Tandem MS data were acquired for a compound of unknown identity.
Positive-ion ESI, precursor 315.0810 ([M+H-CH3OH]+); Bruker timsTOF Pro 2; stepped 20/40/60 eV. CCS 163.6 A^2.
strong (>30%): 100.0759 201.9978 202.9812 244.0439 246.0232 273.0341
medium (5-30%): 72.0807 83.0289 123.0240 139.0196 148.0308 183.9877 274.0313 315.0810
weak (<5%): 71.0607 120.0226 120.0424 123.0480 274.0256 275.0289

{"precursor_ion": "C13H16FN2O4S+", "formula": "C14H19FN2O5S", "name": "methyl 4-fluoro-2-[methyl({[(propan-2-yl)carbamoyl]methyl})sulfamoyl]benzoate", "smiles": "COC(=O)c1ccc(F)cc1S(=O)(=O)N(C)CC(=O)NC(C)C"}
